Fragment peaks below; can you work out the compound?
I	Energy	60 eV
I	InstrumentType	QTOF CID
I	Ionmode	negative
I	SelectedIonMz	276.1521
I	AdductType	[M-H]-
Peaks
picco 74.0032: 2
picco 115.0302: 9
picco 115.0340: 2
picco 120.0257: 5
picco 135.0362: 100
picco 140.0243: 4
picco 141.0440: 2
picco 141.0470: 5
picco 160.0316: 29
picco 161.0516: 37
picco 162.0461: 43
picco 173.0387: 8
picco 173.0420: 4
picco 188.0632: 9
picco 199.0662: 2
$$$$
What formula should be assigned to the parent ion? C15H19FN3O-. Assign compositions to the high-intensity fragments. 188.0632 C10H7FN3-; 162.0461 C8H5FN3-; 161.0516 C9H6FN2-; 160.0316 C8H3FN3-; 140.0243 C8H2N3-. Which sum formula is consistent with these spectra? C15H20FN3O. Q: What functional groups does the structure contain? alcohol, benzene ring, pyrimidine, aryl fluoride. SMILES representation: CCC(CC(C)CO)Nc1ncnc2ccc(F)cc12.
